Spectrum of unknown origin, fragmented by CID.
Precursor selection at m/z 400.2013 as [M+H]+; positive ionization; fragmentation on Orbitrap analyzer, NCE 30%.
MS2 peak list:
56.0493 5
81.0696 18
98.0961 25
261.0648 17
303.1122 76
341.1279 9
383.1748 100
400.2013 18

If [M+H]+ is correct, the neutral compound is 400.2013 - 1.0073 = 399.1940 Da.
Searched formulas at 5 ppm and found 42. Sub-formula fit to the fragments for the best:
C22H29ClF3N -0.1 ppm, 90%
C20H26ClN7 +0.5 ppm, 90%
C20H25F4N3O +1.6 ppm, 90%
Parsimony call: C20H26ClN7 (+0.5 ppm, RDBE 11) beats C22H29ClF3N, which covers the fragments equally but needs more heteroatom kinds.
Peak-by-peak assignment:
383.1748 C20H24ClN6+, loss of ammonia (H3N)
303.1122 C14H16ClN6+, loss of C6H11N
261.0648 C11H10ClN6+, loss of C9H17N
98.0961 C6H12N+, loss of C14H15ClN6
81.0696 C6H9+, loss of C14H18ClN7
Fragment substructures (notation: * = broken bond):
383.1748 *C1CCCCC1Nc1nc(Nc2cccc(Cl)c2)c2ncn(C(C)C)c2n1
303.1122 *Nc1nc(Nc2cccc(Cl)c2)c2ncn(C(C)C)c2n1
261.0648 *Nc1nc(Nc2cccc(Cl)c2)c2ncn(*)c2n1
98.0961 *C1CCCCC1N
Correct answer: c12ncn(C(C)C)c1nc(NC1CCCCC1N)nc2Nc1cccc(Cl)c1 with formula C20H26ClN7
